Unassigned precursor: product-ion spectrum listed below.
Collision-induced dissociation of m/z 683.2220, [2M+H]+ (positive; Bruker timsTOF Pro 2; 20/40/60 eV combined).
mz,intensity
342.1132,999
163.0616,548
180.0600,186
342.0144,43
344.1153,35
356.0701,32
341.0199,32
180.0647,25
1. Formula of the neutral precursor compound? C15H15N7OS
2. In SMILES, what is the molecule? CCc1cc2c(NCCc3nnc4c(=O)[nH]ccn34)ncnc2s1
